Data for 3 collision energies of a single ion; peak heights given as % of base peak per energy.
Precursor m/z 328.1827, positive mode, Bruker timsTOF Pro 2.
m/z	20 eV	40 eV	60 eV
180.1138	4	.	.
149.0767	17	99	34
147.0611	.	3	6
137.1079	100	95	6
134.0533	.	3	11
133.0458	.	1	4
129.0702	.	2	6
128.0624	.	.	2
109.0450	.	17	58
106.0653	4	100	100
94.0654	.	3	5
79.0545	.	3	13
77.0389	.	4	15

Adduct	[M+H]+
Fragments	149.0767 C10H10F+, 134.0533 C9H7F+, 109.0450 C7H6F+, 106.0653 C7H8N+, 77.0389 C6H5+
Formula	C19H22FN3O
Smiles	Cc1ccc(CN(C)C(=O)NC2CCCc3cc(F)ccc32)nc1
